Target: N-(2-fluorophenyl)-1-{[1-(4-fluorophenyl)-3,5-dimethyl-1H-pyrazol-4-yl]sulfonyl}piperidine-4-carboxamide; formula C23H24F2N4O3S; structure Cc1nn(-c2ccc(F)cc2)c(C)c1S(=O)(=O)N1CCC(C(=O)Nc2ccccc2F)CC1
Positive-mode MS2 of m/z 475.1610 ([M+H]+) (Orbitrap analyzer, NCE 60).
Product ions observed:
253.045/49
191.098/7 "C11H12FN2+"
189.082/21 "C11H10FN2+"
162.072/5 "C10H9FN+"
136.056/100 "C8H7FN+"
124.056/14 "C7H7FN+"
123.035/6
82.065/17 "C5H8N+"
